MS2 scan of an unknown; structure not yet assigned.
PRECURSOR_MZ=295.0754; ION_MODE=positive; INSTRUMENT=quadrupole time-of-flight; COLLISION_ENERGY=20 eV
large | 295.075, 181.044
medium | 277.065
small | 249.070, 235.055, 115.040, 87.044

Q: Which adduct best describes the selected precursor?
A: [M+H]+
Q: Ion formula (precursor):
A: C13H15N2O4S+
Q: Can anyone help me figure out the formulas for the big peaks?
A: 277.065 C13H13N2O3S+, 181.044 C8H9N2OS+
Q: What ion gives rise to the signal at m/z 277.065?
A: C13H13N2O3S+
Q: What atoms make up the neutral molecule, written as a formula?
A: C13H14N2O4S
Q: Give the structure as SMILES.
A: COc1ccc2nc(NC(=O)CCCC(=O)O)sc2c1
